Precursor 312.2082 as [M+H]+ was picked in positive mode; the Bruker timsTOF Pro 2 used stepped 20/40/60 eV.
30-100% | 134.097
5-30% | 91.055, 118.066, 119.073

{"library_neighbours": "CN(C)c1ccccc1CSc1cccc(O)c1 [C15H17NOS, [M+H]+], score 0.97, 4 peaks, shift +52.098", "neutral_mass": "311.1998", "candidate_formulas": "C11H27ClFN7 (+2.8 ppm), C13H27F2N3O3 (-3.6 ppm), C19H25N3O (+3.7 ppm), C15H31ClFNO2 (-5.8 ppm); 14 CHNOPSFCl formulas within 10 ppm", "formula": "C19H25N3O", "smiles": "CNC(=O)c1ccc(CN(C)Cc2ccccc2N(C)C)cc1"}
